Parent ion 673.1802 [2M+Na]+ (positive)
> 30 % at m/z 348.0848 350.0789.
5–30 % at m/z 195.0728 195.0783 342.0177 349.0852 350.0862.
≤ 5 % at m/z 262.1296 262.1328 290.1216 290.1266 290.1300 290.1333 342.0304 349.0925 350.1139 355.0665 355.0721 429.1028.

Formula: C13H16ClN5O3
Fragments: 262.1296 C12H16N5O2+
Smiles: COC1CC(c2ncn[nH]2)N(C(=O)Cc2c(C)noc2Cl)C1
Instrument: Bruker timsTOF Pro 2
Collision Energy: 40 eV
Ccs: 239.2
